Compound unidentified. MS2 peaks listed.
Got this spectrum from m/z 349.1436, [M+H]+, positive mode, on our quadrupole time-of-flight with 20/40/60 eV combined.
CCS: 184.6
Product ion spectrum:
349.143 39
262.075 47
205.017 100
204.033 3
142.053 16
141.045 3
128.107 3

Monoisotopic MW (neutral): 348.1353. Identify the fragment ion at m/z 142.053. C9H6N2+. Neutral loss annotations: C4H9NO (morpholine) to 262.075. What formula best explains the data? C17H21ClN4O2. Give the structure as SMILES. C1COCCN1C(C)CNC(=O)c1ccn(-c2ccccc2Cl)n1.
